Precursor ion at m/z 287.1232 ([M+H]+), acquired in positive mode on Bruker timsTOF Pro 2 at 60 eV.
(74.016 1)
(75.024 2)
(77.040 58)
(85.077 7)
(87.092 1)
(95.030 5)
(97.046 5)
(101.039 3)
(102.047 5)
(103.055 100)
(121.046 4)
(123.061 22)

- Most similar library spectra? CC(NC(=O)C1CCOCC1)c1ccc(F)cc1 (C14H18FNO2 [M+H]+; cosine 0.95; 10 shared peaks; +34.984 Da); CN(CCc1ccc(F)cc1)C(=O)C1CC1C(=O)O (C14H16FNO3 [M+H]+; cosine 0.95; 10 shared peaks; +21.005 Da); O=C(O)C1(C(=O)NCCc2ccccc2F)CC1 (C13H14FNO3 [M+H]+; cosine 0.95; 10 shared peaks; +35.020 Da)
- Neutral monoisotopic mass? 286.1151
- Candidate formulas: C13H19FN2O2S (+2.8 ppm), C11H24FO3PS (-3.0 ppm), C18H16F2O (-3.5 ppm); 31 CHNOPSFCl formulas within 10 ppm
- Based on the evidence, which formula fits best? C13H19FN2O2S
- Give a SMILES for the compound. C(C)(c1ccc(F)cc1)N1CCN(S(C)(=O)=O)CC1
